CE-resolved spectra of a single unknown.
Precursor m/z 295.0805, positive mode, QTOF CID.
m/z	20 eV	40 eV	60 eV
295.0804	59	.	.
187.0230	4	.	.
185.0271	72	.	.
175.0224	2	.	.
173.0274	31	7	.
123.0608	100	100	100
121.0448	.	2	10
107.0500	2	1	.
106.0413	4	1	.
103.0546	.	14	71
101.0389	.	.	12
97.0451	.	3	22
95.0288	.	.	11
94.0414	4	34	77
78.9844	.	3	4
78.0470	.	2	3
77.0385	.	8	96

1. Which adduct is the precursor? [M+H]+
2. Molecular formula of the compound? C15H15FO3S
3. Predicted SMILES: Cc1ccc(F)cc1COc1ccc(S(C)(=O)=O)cc1
